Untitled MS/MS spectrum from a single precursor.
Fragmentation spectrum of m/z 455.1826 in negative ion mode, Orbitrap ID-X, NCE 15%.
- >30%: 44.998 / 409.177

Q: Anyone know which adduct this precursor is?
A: [M+HCOO]-
Q: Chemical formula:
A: C23H26N2O5
Q: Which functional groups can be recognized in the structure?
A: amide, lactam, benzene ring
Q: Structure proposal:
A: CC(C)c1ccc(OCC(=O)NCC2CC(=O)N(c3ccc4c(c3)OCO4)C2)cc1
